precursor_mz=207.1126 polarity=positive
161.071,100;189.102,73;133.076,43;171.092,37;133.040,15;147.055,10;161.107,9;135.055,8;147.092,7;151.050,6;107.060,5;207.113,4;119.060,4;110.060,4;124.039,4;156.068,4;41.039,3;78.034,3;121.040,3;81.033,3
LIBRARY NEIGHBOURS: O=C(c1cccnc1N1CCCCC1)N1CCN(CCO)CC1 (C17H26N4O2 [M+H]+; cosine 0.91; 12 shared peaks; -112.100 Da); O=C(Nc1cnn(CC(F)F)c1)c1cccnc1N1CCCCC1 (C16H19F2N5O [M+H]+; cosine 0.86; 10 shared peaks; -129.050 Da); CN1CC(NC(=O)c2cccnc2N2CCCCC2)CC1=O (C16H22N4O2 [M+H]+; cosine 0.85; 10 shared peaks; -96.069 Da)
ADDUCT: [M+H]+
FORMULA: C11H14N2O2
FRAGMENTS: 189.102 C11H13N2O+; 171.092 C11H11N2+; 161.107 C10H13N2+; 161.071 C9H9N2O+; 147.055 C8H7N2O+; 135.055 C7H7N2O+; 133.076 C8H9N2+; 133.040 C7H5N2O+
GROUPS: carboxylic acid, pyridine, piperidine
NAME: 2-Piperidinonicotinic acid
SMILES: O=C(O)c1cccnc1N1CCCCC1
INSTRUMENT: Orbitrap ID-X
COLLISION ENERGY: 45% (normalized)
